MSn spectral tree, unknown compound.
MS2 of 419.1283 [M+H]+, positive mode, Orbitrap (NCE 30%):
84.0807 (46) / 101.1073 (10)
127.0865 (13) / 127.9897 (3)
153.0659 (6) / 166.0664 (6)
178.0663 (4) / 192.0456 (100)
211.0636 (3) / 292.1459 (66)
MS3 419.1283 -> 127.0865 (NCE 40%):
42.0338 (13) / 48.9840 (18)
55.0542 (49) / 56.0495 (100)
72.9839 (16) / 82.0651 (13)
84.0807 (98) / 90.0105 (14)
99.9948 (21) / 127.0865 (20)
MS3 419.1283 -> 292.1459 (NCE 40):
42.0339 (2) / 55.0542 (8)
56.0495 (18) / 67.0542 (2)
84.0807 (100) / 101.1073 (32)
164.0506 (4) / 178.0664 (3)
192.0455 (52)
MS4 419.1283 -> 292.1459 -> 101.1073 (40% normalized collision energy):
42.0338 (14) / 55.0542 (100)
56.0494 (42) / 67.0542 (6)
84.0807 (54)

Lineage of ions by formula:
C20H21ClFN4O3+ -(C14H10ClFN2O2)-> C6H11N2O+
C20H21ClFN4O3+ -(C5H2ClNO)-> C15H19FN3O2+ -(C10H6FNO2)-> C5H13N2+
Elemental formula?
C20H20ClFN4O3
Which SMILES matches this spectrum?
c12[nH]c(C(=O)NC3CCN(C(=O)c4cc(Cl)c[nH]4)CC3)cc1c(OC)ccc2F
